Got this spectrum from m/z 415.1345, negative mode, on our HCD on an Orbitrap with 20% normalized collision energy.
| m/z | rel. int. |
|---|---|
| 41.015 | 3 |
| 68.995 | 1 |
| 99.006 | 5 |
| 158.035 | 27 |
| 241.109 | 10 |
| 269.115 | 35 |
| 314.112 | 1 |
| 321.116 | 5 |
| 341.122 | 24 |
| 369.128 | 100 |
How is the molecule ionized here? [M+HCOO]-. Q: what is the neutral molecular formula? C15H17F3N6O2. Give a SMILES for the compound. O=C(Nc1ccc(-n2cnnn2)cc1)N1CCCC(OCC(F)(F)F)C1. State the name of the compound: N-[4-(1H-1,2,3,4-tetrazol-1-yl)phenyl]-3-(2,2,2-trifluoroethoxy)piperidine-1-carboxamide.
